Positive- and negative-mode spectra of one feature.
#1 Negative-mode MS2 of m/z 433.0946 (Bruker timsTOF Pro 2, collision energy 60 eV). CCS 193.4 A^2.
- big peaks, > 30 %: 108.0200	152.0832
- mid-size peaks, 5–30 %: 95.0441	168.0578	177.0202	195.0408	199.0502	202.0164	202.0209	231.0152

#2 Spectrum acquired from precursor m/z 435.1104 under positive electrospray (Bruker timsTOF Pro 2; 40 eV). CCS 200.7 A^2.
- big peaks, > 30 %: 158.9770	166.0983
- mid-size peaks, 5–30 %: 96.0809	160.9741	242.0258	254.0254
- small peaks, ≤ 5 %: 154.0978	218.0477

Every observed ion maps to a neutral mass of 434.1019 from 433.0946 as [M-H]-; 434.1031 from 435.1104 as [M+H]+.
Question: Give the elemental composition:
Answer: C19H20Cl2N6O2
Question: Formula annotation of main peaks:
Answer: from the [M-H]- precursor, 152.0832 C7H10N3O-, 108.0200 C4H2N3O-
Question: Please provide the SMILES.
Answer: n1ccc(NC(=O)Cn2nc3n(c2=O)CCCCC3)n1Cc1cccc(Cl)c1Cl
